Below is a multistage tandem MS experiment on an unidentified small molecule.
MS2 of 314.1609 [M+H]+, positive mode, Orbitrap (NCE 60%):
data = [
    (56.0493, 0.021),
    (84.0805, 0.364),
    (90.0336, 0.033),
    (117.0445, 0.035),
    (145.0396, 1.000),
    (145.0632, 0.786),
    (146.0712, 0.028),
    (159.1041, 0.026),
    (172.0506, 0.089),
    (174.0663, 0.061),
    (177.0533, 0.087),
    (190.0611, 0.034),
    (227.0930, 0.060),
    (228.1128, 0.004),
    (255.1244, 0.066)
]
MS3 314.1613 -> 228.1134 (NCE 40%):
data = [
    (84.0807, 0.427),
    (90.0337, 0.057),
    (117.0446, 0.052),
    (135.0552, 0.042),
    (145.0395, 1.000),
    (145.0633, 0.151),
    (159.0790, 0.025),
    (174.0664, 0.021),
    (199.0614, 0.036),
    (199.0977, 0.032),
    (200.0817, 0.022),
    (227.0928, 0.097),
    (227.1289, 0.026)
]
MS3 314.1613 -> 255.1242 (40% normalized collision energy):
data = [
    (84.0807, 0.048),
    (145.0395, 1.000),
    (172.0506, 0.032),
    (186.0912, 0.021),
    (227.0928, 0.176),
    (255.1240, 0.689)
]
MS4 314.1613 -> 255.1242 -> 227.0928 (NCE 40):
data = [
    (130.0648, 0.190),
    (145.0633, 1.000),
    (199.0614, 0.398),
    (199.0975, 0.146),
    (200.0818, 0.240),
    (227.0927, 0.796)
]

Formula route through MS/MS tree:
C16H20N5O2+ -(C3H6N2O)-> C13H14N3O+
C16H20N5O2+ -(C2H5NO)-> C14H15N4O+ -(C2H4)-> C12H11N4O+
{"formula": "C16H19N5O2", "smiles": "CNC(=O)C1CCCCN1C(=O)c1ccc(-n2cnnc2)cc1"}
